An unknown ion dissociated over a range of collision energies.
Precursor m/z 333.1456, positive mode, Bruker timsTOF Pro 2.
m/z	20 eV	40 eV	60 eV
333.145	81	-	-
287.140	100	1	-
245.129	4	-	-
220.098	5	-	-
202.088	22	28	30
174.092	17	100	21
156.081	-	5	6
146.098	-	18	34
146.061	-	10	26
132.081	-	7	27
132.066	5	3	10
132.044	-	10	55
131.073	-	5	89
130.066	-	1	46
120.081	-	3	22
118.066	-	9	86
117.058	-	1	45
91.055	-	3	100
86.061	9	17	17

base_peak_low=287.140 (C16H19N2O3+); base_peak_high=91.055 (C7H7+)
{"adduct": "[M+H]+", "fragments": "287.140 C16H19N2O3+, 202.088 C12H12NO2+, 174.092 C11H12NO+, 146.098 C10H12N+, 146.061 C9H8NO+, 132.081 C9H10N+, 132.066 C5H10NO3+, 132.044 C8H6NO+", "formula": "C17H20N2O5", "smiles": "c1(C)ccc(N2CCC(C(=O)N3CCOC(C(=O)O)C3)C2=O)cc1"}
